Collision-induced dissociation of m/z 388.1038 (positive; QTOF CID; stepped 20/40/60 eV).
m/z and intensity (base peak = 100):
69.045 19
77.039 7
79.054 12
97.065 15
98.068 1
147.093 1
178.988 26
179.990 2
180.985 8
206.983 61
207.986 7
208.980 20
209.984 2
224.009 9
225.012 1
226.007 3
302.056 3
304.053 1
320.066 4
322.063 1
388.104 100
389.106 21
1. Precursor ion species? [M+H]+
2. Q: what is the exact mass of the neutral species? 387.0961
3. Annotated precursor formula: C17H18ClF3N3O2+
4. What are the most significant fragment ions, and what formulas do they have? 206.983 C8H3ClF3O+; 178.988 C7H3ClF3+; 69.045 C3H5N2+
5. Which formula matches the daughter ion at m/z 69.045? C3H5N2+
6. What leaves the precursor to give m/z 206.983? C9H15N3O
7. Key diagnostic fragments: 77.039 = phenyl
8. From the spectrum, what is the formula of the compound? C17H17ClF3N3O2
9. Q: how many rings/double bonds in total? 9
10. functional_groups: amide, alcohol, benzene ring, imidazole, trifluoromethyl, aryl chloride
11. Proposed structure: O=C(NC1CC(Cn2ccnc2)CC1O)c1cc(Cl)cc(C(F)(F)F)c1
